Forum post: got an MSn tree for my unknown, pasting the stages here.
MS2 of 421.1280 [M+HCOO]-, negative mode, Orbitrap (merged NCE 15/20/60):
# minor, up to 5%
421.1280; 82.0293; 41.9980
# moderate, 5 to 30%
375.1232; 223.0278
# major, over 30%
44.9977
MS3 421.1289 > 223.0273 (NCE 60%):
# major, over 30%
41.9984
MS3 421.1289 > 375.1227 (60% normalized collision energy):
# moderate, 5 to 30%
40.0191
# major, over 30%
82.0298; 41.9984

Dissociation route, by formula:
C19H22ClN4O5- -(C9H14N2O3)-> C10H8ClN2O2-
C19H22ClN4O5- -(CH2O2)-> C18H20ClN4O3-
Give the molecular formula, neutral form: C18H21ClN4O3
Inferred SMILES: Cc1cc(C2CCCN2C(=O)CNC(=O)NCc2ccc(Cl)cc2)no1
